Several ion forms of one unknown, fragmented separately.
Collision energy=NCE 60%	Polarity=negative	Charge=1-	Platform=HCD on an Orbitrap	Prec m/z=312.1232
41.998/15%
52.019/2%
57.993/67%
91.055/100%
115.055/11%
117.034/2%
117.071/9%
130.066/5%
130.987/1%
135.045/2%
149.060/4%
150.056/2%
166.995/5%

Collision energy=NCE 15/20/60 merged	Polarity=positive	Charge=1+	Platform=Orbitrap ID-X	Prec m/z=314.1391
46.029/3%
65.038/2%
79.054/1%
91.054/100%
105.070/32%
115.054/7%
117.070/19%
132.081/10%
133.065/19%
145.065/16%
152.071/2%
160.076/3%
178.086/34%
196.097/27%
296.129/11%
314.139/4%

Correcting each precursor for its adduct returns 313.1305 from 312.1232 as [M-H]-; 313.1318 from 314.1391 as [M+H]+.
1. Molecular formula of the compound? C18H19NO4
2. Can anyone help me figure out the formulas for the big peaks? from the [M+H]+ precursor, 196.097 C10H14NO3+; 178.086 C10H12NO2+; 133.065 C9H9O+; 105.070 C8H9+; 91.054 C7H7+
3. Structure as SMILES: c1ccc(CC(=O)N(O)CC(Cc2ccccc2)C(=O)O)cc1
4. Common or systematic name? CPA inhibitor
